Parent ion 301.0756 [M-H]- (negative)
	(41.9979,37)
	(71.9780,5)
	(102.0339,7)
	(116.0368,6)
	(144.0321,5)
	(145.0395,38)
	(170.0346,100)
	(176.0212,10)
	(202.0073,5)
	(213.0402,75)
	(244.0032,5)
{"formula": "C14H14N4O2S", "precursor_ion": "C14H13N4O2S-", "smiles": "[nH]1c(SCCCC)nc(=O)c2nc3ccccc3c(=O)n12", "instrument": "Orbitrap ID-X", "collision_energy": "NCE 45%"}
